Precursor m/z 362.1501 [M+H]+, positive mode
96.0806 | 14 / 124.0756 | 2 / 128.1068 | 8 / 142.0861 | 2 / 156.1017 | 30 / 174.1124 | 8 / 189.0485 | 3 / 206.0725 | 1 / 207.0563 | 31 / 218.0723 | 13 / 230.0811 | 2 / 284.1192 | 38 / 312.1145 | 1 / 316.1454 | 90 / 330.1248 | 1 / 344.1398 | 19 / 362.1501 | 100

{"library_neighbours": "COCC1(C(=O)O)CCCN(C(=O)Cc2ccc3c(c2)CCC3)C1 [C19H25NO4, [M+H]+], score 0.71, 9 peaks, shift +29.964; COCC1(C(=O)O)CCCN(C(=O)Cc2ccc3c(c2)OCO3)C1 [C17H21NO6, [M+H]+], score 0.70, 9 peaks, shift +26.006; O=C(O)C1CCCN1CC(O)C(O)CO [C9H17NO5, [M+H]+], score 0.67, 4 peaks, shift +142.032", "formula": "C18H20FN3O4", "fragments": "344.1398 C18H19FN3O3+, 316.1454 C17H19FN3O2+, 284.1192 C16H15FN3O+, 156.1017 C8H14NO2+, 96.0806 C6H10N+", "groups": "carboxylic acid; amide; methoxy; benzene ring; piperidine; pyrazole; aryl fluoride", "smiles": "COCC1(C(=O)O)CCN(C(=O)c2cc(-c3ccc(F)cc3)n[nH]2)CC1", "instrument": "Orbitrap ID-X", "collision_energy": "NCE 20%"}
